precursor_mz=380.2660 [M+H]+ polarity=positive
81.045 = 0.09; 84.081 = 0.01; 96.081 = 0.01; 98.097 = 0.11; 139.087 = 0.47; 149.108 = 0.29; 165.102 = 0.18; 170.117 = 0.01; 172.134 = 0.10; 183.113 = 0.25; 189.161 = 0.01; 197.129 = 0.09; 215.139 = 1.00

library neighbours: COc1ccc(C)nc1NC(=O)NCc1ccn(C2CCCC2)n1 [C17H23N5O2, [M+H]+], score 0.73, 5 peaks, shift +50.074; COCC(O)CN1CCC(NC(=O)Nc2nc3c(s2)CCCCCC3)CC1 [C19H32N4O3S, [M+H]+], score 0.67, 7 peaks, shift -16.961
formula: C19H33N5O3
fragments: 215.139 C10H19N2O3+, 183.113 C9H15N2O2+, 165.102 C9H13N2O+, 149.108 C9H13N2+, 139.087 C7H11N2O+
name: 3-[(1-cyclopentyl-1H-pyrazol-3-yl)methyl]-1-[1-(2-hydroxy-3-methoxypropyl)piperidin-4-yl]urea
smiles: COCC(O)CN1CCC(NC(=O)NCc2ccn(C3CCCC3)n2)CC1
instrument: Bruker timsTOF Pro 2
collision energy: 40 eV
ccs: 197.8
